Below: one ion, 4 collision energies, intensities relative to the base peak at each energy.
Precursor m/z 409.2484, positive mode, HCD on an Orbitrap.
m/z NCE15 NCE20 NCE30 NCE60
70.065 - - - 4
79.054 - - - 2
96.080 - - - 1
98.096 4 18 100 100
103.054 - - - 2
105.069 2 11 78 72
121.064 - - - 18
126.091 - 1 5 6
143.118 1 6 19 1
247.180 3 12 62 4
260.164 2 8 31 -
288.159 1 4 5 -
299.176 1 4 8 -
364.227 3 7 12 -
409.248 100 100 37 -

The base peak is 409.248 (C25H33N2O3+) when the collision energy is low and 98.096 (C6H12N+) when it is high.
1. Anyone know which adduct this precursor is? [M+H]+
2. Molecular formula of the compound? C25H32N2O3
3. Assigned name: 1-[3-(4-METHOXYPHENYL)PROPANOYL]-3-METHYL-N-[(2-METHYLPHENYL)METHYL]PIPERIDINE-3-CARBOXAMIDE
4. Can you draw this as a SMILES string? COc1ccc(CCC(=O)N2CCCC(C)(C(=O)NCc3ccccc3C)C2)cc1
